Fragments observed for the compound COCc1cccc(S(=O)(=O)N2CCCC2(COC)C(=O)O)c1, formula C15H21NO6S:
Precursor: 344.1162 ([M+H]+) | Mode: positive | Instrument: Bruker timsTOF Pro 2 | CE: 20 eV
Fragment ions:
high [30-100%]	298.1118,112.0750
mid [5-30%]	284.0988,254.0829,128.0695,114.0928,113.0829,80.0484
low [0-5%]	312.0900,284.1022,252.0642,185.0311
Collision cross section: 169.7
